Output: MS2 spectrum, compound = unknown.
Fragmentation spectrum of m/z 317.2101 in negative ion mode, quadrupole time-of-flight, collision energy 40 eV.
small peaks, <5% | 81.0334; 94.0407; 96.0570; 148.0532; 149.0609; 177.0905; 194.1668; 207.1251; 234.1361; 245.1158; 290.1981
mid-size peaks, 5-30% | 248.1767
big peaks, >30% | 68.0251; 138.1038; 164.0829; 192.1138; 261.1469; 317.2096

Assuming [M-H]-, what neutral mass results? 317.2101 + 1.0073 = 318.2174 Da.
For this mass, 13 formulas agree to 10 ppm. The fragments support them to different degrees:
C16H26N6O +1.8 ppm, 99%
C13H27FN6O2 -1.8 ppm, 32%
C16H34N2S2 +3.3 ppm, 29%
In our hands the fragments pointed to C16H26N6O: +1.8 ppm, RDBE 7.
Taking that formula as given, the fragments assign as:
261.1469 C12H17N6O-, loss of butene (C4H8)
192.1138 C10H14N3O-, loss of C6H11N3
164.0829 C8H10N3O-, loss of C8H15N3
138.1038 C7H12N3-, loss of C9H13N3O
68.0251 C2H2N3-, loss of C14H23N3O
Fragment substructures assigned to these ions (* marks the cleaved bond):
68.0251 *n1cncn1
These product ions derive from CC(C)(C)c1cc(NC(=O)C(C)n2cncn2)n(C(C)(C)C)n1, molecular formula C16H26N6O.
